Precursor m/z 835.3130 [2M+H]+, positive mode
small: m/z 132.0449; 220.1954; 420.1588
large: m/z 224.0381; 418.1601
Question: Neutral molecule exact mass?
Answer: 417.1522
Question: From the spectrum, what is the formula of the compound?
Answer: C21H24FN3O3S
Question: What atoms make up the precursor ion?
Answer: C42H49F2N6O6S2+
Question: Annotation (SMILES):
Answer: O=C(c1ccc(N2CCCS2(=O)=O)cc1)N1CCC(Nc2ccc(F)cc2)CC1
Question: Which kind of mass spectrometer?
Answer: Bruker timsTOF Pro 2
Question: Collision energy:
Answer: stepped 20/40/60 eV
Question: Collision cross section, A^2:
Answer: 288.8
